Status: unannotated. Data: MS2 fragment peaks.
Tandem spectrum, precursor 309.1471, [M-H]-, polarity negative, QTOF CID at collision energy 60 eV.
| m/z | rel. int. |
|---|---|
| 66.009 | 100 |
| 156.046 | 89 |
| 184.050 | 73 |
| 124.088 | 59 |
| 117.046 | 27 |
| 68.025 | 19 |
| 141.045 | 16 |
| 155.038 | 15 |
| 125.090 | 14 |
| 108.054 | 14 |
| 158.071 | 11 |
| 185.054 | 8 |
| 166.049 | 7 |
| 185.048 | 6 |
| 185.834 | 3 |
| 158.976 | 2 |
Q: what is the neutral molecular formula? C16H18N6O. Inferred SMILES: c1nc(C(=O)Nc2ccccc2-c2cc[nH]n2)nn1C(C)(C)C.
